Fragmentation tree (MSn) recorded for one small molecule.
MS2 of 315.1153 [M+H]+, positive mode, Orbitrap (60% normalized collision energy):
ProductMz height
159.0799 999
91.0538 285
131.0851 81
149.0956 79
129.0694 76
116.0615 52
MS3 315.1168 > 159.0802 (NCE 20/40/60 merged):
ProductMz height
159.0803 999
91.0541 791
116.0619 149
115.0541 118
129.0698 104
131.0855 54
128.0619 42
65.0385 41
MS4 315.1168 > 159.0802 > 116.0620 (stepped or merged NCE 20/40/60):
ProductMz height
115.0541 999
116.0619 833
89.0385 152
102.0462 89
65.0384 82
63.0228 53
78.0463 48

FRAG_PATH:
C17H19N2O2S+ -(C6H8N2OS)-> C11H11O+ -(C2H3O)-> C9H8+
{"formula": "C17H18N2O2S", "smiles": "CC(=O)c1sc(NC(=O)c2ccc3c(c2)CCCC3)nc1C"}
